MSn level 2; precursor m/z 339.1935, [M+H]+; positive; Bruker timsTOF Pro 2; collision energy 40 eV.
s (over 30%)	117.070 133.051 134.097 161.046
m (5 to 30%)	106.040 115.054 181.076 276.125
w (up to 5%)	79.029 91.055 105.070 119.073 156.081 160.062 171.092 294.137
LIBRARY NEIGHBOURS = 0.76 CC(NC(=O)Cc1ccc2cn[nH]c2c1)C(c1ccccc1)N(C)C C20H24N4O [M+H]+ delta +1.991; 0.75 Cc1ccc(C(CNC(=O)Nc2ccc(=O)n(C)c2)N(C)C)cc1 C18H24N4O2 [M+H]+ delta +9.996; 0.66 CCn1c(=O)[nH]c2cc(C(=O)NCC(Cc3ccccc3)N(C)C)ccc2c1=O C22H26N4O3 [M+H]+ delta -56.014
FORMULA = C18H22N6O
PRECURSOR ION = C18H23N6O+
FRAGMENTS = 161.046 C7H5N4O+; 134.097 C9H12N+; 133.051 C6H5N4+
DIAGNOSTIC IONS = 91.055 = benzyl/tropylium
NAME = N-[2-(dimethylamino)-2-(4-methylphenyl)ethyl]-2-{[1,2,4]triazolo[1,5-a]pyrimidin-2-yl}acetamide
SMILES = Cc1ccc(C(CNC(=O)Cc2nc3ncccn3n2)N(C)C)cc1
